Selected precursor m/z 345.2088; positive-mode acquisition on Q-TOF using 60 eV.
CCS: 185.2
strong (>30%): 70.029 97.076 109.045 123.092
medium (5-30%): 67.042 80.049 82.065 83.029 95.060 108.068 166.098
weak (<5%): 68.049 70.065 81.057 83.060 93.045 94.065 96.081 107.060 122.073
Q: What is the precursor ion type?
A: [M+H]+
Q: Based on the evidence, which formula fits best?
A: C19H25FN4O
Q: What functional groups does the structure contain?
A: urea, benzene ring, pyrazole, aryl fluoride
Q: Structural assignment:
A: Cc1nn(C)cc1C(C)NC(=O)N(Cc1ccc(F)cc1)CC1CC1
